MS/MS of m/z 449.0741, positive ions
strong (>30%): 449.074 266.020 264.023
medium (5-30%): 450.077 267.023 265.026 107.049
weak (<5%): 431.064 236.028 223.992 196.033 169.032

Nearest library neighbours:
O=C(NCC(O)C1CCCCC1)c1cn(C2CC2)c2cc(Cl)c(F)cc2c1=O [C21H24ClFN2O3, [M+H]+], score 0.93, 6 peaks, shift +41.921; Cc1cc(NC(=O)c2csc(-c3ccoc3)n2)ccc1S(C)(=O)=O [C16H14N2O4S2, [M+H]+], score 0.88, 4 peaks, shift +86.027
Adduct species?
[M+H]+
What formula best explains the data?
C21H18ClFN2O4S
What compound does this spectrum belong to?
7-chloro-1-cyclopropyl-6-fluoro-N-[(4-methanesulfonylphenyl)methyl]-4-oxo-1,4-dihydroquinoline-3-carboxamide
Structure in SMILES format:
CS(=O)(=O)c1ccc(CNC(=O)c2cn(C3CC3)c3cc(Cl)c(F)cc3c2=O)cc1
Instrument:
Bruker timsTOF Pro 2
CE:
20/40/60 eV combined
CCS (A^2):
211.2
